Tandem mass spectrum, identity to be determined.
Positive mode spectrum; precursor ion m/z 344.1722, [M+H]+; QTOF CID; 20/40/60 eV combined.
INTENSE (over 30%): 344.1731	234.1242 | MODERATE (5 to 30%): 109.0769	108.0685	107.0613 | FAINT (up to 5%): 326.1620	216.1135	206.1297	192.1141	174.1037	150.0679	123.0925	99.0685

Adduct [M+H]+ -> M = 344.1722 - 1.0073 = 343.1649 Da
The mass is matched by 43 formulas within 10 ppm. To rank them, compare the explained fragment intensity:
C17H21N5O3 +1.4 ppm, 100%
C15H26N3O4P -3.4 ppm, 100%
C11H22N9O2P +4.4 ppm, 100%
C15H20F3N5O +8.5 ppm, 100%
Fragment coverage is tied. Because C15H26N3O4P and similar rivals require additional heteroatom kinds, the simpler C17H21N5O3 is chosen (+1.4 ppm; RDBE 10).
Interpretation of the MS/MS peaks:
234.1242 C12H16N3O2+, loss of C5H6N2O
206.1297 C11H16N3O+, loss of C6H6N2O2
150.0679 C7H8N3O+, loss of C10H14N2O2
123.0925 C7H11N2+, loss of C10H11N3O3
109.0769 C6H9N2+, loss of C11H13N3O3
108.0685 C6H8N2+, loss of C11H14N3O3
107.0613 C6H7N2+, loss of C11H15N3O3
Note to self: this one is Cc1cc(C(=O)N2CCOC(C)C2c2nc(C3CC3)no2)nc(C)n1, C17H21N5O3.
